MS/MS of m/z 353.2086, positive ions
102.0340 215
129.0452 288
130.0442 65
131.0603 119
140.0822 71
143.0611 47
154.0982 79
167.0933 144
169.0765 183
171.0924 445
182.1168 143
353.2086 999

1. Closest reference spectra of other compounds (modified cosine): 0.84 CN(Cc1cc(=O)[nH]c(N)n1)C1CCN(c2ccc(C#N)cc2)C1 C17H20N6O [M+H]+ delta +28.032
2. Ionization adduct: [M+H]+
3. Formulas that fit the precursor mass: C11H26ClFN10 (-0.3 ppm), C19H24N6O (+0.5 ppm), C18H37ClS2 (-3.4 ppm), C17H34FO2PS (+3.4 ppm), C19H29FN2OS (+8.1 ppm); 38 CHNOPSFCl formulas within 10 ppm
4. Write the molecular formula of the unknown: C19H24N6O
5. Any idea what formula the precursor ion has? C19H25N6O+
6. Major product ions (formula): 171.0924 C11H11N2+, 169.0765 C11H9N2+, 167.0933 C7H11N4O+, 129.0452 C8H5N2+, 102.0340 C7H4N+
7. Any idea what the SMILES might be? CN(C)c1nc(CN(C)C2CCN(c3ccc(C#N)cc3)C2)cc(=O)[nH]1
8. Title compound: 4-[3-({[2-(dimethylamino)-6-oxo-1,6-dihydropyrimidin-4-yl]methyl}(methyl)amino)pyrrolidin-1-yl]benzonitrile
9. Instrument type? Bruker timsTOF Pro 2
10. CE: stepped 20/40/60 eV
11. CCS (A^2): 179.8
